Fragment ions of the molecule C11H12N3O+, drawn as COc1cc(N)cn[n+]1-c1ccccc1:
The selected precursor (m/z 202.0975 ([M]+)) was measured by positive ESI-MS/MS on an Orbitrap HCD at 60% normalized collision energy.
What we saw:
95.0492;100
93.0574;39
186.0665;37 C10H8N3O+
54.0339;34
91.0543;30
104.0495;27
106.0652;22
77.0386;21 C6H5+
105.0448;18
79.0542;16 C6H7+
95.0241;16 C4H3N2O+
51.0230;12
65.0386;11
130.0653;11
131.0605;10
119.0367;9
132.0684;7
116.0496;7
159.0555;7
53.0386;6
